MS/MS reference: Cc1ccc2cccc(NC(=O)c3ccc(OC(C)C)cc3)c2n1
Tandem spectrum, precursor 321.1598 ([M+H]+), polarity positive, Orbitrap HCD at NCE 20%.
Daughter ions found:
163.0754, 100 <C10H11O2+> / 121.0284, 23 <C7H5O2+> / 321.1601, 12 <C20H21N2O2+> / 303.1496, 2 <C20H19N2O+>
